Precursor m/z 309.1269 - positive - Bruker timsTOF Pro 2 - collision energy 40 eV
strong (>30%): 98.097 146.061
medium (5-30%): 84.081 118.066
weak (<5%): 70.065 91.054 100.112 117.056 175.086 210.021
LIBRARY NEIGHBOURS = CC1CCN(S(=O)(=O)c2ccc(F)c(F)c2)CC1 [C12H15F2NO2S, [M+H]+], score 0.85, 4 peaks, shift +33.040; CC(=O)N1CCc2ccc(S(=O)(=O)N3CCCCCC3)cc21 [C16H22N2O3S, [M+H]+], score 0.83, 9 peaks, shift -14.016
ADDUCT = [M+H]+
NEUTRAL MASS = 308.1195
FORMULA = C15H20N2O3S
PRECURSOR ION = C15H21N2O3S+
FRAGMENTS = 146.061 C9H8NO+; 118.066 C8H8N+; 98.097 C6H12N+; 91.054 C7H7+; 84.081 C5H10N+
DIAGNOSTIC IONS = 91.054 = benzyl/tropylium, 84.081 = tetrahydropyridinium (piperidine type)
SMILES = CC1CCN(S(=O)(=O)c2ccc3c(c2)C(=O)NCC3)CC1
NAME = 7-[(4-methylpiperidin-1-yl)sulfonyl]-1,2,3,4-tetrahydroisoquinolin-1-one
